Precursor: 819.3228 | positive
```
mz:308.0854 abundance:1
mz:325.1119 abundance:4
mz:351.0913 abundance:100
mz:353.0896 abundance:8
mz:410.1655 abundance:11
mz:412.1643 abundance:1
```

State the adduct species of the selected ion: [2M+H]+
Provide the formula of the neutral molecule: C21H23N5O2S
Any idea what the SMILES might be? Cc1cccc(-c2nnc(SCC(=O)NC(=O)NC(C)C)n2-c2ccccc2)c1
Identify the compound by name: 1-(2-{[5-(3-methylphenyl)-4-phenyl-4H-1,2,4-triazol-3-yl]sulfanyl}acetyl)-3-(propan-2-yl)urea
Instrument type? Bruker timsTOF Pro 2
CE: 40 eV
CCS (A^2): 281.6
